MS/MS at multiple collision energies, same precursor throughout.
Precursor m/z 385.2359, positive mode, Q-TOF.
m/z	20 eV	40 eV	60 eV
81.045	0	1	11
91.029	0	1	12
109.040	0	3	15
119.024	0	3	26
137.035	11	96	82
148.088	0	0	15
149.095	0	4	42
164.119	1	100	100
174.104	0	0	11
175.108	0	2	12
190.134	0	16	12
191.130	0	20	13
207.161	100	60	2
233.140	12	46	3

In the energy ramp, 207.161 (C11H19N4+) starts as the base peak and 164.119 (C9H14N3+) ends as it.
- What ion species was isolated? [M+H]+
- Base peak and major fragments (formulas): 233.140 C12H17N4O+; 207.161 C11H19N4+; 191.130 C10H15N4+; 190.134 C11H16N3+; 174.104 C10H12N3+; 164.119 C9H14N3+; 148.088 C8H10N3+; 137.035 C6H5N2O2+
- What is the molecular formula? C20H28N6O2
- Deduced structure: CC(C)Oc1ncccc1NC(=O)N1CCN(c2nccc(C(C)C)n2)CC1
